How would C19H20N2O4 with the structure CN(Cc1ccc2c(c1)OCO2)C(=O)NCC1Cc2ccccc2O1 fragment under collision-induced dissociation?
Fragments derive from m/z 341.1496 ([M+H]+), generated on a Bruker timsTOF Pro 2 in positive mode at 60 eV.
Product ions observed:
[135.045,100]
[77.039,32]
[105.034,14]
[79.054,11]
